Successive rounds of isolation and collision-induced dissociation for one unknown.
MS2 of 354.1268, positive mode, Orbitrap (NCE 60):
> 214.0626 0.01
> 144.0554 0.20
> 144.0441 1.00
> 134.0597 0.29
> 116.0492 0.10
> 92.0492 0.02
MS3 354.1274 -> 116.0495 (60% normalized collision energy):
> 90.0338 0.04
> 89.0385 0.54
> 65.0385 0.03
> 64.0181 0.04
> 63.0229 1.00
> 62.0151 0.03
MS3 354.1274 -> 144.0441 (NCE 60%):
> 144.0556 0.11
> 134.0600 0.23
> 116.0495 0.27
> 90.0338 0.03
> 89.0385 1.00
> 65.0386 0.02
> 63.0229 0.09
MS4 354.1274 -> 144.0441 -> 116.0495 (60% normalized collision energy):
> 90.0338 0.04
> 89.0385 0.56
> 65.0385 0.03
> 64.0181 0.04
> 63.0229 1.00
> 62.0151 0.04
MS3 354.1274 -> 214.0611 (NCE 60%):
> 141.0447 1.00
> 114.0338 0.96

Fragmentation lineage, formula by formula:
C19H20N3O2S+ -(C11H14N2O2S)-> C8H6N+
C19H20N3O2S+ -(C10H14N2OS)-> C9H6NO+ -(CO)-> C8H6N+
{"adduct": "[M+H]+", "formula": "C19H19N3O2S", "smiles": "c1(C(=O)N2CCC(NC(=O)Cc3ccsc3)C2)ccc2cc[nH]c2c1"}
